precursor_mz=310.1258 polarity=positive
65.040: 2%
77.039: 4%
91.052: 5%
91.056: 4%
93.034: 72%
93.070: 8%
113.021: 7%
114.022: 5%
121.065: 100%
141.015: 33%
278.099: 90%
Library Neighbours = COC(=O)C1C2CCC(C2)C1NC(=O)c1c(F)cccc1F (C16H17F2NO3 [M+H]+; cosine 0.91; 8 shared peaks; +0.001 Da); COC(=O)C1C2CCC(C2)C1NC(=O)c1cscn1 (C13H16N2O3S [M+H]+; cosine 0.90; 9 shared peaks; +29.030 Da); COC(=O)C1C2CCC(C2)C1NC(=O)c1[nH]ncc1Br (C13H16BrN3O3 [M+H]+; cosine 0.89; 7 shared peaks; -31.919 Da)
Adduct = [M+H]+
Formula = C16H17F2NO3
Fragments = 278.099 C15H14F2NO2+, 141.015 C7H3F2O+, 121.065 C8H9O+, 113.021 C6H3F2+, 93.070 C7H9+, 93.034 C6H5O+
Rdbe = 8
Smiles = COC(=O)C1C2CCC(C2)C1NC(=O)c1cccc(F)c1F
Name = methyl 3-(2,3-difluorobenzamido)bicyclo[2.2.1]heptane-2-carboxylate
Instrument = Bruker timsTOF Pro 2
Collision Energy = 20/40/60 eV combined
Ccs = 164.7
